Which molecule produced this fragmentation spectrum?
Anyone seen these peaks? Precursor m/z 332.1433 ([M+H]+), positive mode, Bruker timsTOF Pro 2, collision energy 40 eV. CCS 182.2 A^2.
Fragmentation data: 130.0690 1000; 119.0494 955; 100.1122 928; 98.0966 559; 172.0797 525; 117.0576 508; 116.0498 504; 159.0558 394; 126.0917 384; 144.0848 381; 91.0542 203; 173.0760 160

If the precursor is [M+H]+, then M = 332.1433 - 1.0073 = 331.1360 Da.
For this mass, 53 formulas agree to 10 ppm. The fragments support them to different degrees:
C14H22FN3O3S -1.7 ppm, 94%
C17H21N3O2S +1.7 ppm, 98%
C15H26NO3PS -3.3 ppm, 91%
C12H22ClN7S +4.3 ppm, 84%
C10H18FN9OS +6.4 ppm, 98%
Result: C17H21N3O2S (+1.7 ppm, RDBE 9). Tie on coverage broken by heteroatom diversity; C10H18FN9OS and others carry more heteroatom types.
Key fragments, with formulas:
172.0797 C8H14NOS+, loss of C9H8N2O
159.0558 C9H7N2O+, loss of C8H15NOS
144.0848 C7H14NS+, loss of C10H8N2O2
130.0690 C6H12NS+, loss of C11H10N2O2
126.0917 C7H12NO+, loss of C10H10N2OS
100.1122 C6H14N+, loss of C11H8N2O2S
98.0966 C6H12N+, loss of C11H10N2O2S
With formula C17H21N3O2S, the structure that explains the spectrum is Cc1ccccc1-c1nnc(SCC(=O)N2CCC(C)CC2)o1.
